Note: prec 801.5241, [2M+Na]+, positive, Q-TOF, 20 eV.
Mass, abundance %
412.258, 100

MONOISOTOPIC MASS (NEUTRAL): 389.2678
Identify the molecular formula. C22H35N3O3
Note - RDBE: 7
